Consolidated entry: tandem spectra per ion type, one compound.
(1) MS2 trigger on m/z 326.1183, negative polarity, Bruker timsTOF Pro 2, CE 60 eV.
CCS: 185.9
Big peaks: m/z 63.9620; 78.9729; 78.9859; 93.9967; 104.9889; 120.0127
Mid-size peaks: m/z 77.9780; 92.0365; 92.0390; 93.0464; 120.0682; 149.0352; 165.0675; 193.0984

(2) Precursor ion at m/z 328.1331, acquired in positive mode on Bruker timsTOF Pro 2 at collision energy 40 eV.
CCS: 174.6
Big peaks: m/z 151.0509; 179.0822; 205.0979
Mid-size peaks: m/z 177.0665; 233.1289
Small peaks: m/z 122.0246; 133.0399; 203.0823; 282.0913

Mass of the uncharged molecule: 327.1256 from 326.1183 as [M-H]-; 327.1258 from 328.1331 as [M+H]+.
{"formula": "C14H21N3O4S", "fragments": "from the [M-H]- precursor, 120.0127 C3H6NO2S-; 93.9967 CH4NO2S-; 78.9859 CH3O2S-; 78.9729 HNO2S-; 63.9620 O2S-", "smiles": "CCOC(=O)c1ccc(N2CCC(NS(C)(=O)=O)CC2)nc1"}
